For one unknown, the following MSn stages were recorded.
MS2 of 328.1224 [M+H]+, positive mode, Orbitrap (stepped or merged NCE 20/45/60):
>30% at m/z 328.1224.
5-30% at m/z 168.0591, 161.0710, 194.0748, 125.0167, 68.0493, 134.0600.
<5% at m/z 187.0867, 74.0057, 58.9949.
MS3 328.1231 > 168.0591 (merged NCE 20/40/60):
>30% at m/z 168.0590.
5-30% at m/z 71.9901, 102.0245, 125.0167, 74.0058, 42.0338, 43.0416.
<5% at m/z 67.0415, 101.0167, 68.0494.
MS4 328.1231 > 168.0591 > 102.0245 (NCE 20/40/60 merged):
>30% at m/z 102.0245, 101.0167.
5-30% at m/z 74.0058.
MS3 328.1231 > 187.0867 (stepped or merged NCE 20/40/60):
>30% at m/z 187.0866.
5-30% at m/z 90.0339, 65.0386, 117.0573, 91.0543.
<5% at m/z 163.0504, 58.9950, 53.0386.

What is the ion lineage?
C16H18N5OS+ -(C9H8N2O)-> C7H10N3S+
C16H18N5OS+ -(C5H7N3S)-> C11H11N2O+
Q: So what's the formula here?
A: C16H17N5OS
Q: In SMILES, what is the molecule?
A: c1ccc2oc(N3CCN(c4nnc(C5CC5)s4)CC3)nc2c1
Q: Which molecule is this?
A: 2-[4-(5-cyclopropyl-1,3,4-thiadiazol-2-yl)piperazin-1-yl]-1,3-benzoxazole
